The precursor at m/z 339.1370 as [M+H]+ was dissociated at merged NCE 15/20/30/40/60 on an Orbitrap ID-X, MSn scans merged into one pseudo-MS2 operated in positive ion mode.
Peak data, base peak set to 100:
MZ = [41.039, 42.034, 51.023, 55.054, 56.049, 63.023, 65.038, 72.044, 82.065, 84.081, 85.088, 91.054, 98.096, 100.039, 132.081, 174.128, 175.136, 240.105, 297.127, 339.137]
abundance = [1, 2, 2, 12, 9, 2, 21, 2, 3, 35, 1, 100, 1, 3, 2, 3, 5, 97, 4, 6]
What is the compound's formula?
C16H22N2O4S
Top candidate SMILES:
CC(=O)NCC(=O)N1CCC(S(=O)(=O)Cc2ccccc2)CC1
